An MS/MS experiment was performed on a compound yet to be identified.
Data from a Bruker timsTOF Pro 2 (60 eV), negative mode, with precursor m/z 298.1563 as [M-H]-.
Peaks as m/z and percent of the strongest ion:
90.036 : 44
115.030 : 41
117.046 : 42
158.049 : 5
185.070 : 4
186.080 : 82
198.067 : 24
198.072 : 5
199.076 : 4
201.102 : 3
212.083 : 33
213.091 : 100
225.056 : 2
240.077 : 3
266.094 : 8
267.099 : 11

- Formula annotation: C17H21N3O2
- What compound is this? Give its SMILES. CCc1cc(=O)[nH]c(-c2cccc(NC(=O)C(C)(C)C)c2)n1
- Structure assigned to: N-[3-(4-ethyl-6-oxo-1,6-dihydropyrimidin-2-yl)phenyl]-2,2-dimethylpropanamide
